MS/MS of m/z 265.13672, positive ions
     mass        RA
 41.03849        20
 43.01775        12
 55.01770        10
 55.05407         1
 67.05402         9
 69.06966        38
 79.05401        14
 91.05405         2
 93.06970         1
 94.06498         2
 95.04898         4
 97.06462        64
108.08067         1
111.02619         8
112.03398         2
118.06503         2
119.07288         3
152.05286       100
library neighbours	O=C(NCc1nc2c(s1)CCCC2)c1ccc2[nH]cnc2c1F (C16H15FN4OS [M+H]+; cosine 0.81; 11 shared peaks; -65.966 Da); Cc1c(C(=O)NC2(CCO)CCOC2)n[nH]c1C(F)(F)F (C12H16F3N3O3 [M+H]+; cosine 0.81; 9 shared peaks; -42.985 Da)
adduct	[M+H]+
candidate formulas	C14H20N2OS (-0.7 ppm), C13H22ClFO2 (+0.8 ppm), C12H22FO3P (+1.5 ppm), C11H18F2N2O3 (+3.4 ppm)
formula	C14H20N2OS
fragments	152.05286 C8H10NS+, 97.06462 C6H9O+, 79.05401 C6H7+, 69.06966 C5H9+, 41.03849 C3H5+
groups	amide; thiazole
smiles	CC1(C)CC1C(=O)NCc1nc2c(s1)CCCC2
name	2,2-dimethyl-N-[(4,5,6,7-tetrahydro-1,3-benzothiazol-2-yl)methyl]cyclopropane-1-carboxamide
instrument	Orbitrap ID-X
collision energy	NCE 60
